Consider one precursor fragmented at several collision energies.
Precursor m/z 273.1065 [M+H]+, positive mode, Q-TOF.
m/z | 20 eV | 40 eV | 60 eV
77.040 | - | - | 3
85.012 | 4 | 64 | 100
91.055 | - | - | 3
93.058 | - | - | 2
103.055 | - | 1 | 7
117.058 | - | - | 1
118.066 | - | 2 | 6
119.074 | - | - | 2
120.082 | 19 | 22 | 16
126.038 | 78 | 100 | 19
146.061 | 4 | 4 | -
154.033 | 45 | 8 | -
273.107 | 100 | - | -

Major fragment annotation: 154.033 C7H8NOS+; 126.038 C6H8NS+; 120.082 C8H10N+. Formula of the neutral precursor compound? C15H16N2OS. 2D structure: Cc1sc(C)nc1CC(=O)N1CCc2ccccc21.
